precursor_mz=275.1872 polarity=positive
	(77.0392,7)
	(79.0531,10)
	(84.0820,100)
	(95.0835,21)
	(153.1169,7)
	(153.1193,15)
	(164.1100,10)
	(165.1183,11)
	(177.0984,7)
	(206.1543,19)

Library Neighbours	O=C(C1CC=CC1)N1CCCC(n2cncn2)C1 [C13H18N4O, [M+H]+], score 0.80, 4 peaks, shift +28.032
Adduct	[M+H-H2O]+
Formula	C15H24N4O2
Name	2-[(1S,2R)-2-hydroxycyclohexyl]-1-[3-(1H-1,2,3-triazol-1-yl)piperidin-1-yl]ethan-1-one
Smiles	O=C(CC1CCCCC1O)N1CCCC(n2ccnn2)C1
Instrument	Bruker timsTOF Pro 2
Collision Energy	40 eV
Ccs	161.2
